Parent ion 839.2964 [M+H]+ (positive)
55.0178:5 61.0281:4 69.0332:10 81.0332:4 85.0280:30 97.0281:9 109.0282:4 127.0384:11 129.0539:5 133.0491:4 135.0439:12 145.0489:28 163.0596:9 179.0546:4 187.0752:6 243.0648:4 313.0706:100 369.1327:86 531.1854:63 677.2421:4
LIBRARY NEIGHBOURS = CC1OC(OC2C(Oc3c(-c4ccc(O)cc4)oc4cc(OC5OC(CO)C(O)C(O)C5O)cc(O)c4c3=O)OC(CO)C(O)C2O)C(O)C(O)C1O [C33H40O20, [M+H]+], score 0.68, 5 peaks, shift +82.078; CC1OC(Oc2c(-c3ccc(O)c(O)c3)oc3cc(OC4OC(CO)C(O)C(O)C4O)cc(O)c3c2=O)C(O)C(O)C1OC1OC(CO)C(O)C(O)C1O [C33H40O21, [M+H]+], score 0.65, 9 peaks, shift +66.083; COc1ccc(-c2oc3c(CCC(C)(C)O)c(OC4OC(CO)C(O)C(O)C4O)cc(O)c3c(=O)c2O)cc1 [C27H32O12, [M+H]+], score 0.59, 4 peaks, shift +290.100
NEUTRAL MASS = 838.2895
FORMULA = C39H50O20
PRECURSOR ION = C39H51O20+
FRAGMENTS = 531.1854 C27H31O11+; 369.1327 C21H21O6+; 85.0280 C4H5O2+
NP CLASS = Shikimates and Phenylpropanoids / Flavonoids
NAME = Epimedin A1
SMILES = OCC1OC(Oc2cc(O)c3c(=O)c(OC4OC(C)C(O)C(OC5OC(CO)C(O)C(O)C5O)C4O)c(-c4ccc(OC)cc4)oc3c2CC=C(C)C)C(O)C(O)C1O
INSTRUMENT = Orbitrap ID-X, MSn scans merged into one pseudo-MS2
COLLISION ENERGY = NCE 15/20/40/60 merged
